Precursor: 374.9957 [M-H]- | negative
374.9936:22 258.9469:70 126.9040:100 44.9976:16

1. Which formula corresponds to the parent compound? C11H13IN4O3
2. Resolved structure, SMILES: Nc1ncnc2c1c(I)cn2C1CC(O)C(CO)O1
3. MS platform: Orbitrap ID-X
4. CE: stepped or merged NCE 20/30/60
